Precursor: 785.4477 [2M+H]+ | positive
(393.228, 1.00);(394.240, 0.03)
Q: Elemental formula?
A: C23H28N4O2
Q: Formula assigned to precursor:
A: C46H57N8O4+
Q: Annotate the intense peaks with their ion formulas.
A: 393.228 C23H29N4O2+
Q: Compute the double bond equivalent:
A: 12
Q: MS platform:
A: Bruker timsTOF Pro 2
Q: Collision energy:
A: 20 eV
Q: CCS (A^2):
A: 295.4
